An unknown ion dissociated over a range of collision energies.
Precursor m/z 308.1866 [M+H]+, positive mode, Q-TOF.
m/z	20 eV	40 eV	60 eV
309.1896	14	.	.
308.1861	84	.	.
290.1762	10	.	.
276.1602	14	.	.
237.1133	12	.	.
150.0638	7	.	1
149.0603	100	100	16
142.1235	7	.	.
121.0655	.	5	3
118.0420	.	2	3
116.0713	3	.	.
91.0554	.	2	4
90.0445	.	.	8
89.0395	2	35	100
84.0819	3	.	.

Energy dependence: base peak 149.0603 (C9H9O2+) at low CE -> 89.0395 (C7H5+) at high CE.
Molecular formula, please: C17H25NO4. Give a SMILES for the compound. C1(COC)CN(C(=O)c2ccc(COC)cc2)CC(C)(C)O1.
